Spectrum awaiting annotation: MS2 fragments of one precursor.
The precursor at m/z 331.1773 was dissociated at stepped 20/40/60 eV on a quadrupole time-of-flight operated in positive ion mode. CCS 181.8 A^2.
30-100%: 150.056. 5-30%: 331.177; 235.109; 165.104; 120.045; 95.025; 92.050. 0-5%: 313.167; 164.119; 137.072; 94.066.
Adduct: [M+H]+
Neutral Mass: 330.1692
Precursor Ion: C17H23N4O3+
Fragments: 235.109 C12H15N2O3+, 165.104 C9H13N2O+, 150.056 C8H8NO2+, 120.045 C7H6NO+, 95.025 C4H3N2O+, 92.050 C6H6N+
Formula: C17H22N4O3
Rdbe: 9
Groups: amide, methoxy, pyridine, pyrazole
Smiles: C(C)n1nccc1C1OCCC1NC(=O)c1ccc(C)nc1OC
